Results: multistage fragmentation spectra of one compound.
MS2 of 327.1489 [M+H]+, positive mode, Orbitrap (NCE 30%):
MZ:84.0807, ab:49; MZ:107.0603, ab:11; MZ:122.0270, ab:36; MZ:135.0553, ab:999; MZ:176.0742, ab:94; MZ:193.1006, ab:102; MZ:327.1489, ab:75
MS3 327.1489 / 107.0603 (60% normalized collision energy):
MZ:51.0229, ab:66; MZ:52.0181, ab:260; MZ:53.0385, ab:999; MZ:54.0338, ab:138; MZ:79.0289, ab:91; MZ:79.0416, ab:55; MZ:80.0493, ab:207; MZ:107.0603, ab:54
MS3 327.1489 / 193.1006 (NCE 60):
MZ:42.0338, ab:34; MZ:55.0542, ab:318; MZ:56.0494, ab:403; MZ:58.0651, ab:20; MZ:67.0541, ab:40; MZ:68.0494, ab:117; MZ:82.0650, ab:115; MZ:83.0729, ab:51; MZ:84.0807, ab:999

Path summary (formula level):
C14H23N4O3S+, minus C8H16N2O3S gives C6H7N2+
C14H23N4O3S+, minus C7H6N2O gives C7H17N2O2S+
State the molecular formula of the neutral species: C14H22N4O3S
Best-matching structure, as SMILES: CCc1ncncc1C(=O)NC1CCN(S(=O)(=O)CC)CC1
Which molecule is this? N-[1-(ethanesulfonyl)piperidin-4-yl]-4-ethylpyrimidine-5-carboxamide
